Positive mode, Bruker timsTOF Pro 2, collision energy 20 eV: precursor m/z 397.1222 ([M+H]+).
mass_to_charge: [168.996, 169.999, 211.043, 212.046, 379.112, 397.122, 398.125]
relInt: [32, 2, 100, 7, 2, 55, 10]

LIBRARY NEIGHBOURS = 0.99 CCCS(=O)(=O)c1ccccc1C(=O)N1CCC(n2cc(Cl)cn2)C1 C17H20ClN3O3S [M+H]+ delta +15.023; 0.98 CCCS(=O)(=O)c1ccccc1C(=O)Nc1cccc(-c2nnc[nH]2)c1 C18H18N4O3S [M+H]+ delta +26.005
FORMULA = C21H20N2O4S
PRECURSOR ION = C21H21N2O4S+
FRAGMENTS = 211.043 C10H11O3S+; 168.996 C7H5O3S+
NAME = N-(5-phenoxypyridin-2-yl)-2-(propane-1-sulfonyl)benzamide
SMILES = O=C(Nc1ccc(Oc2ccccc2)cn1)c1ccccc1S(=O)(=O)CCC
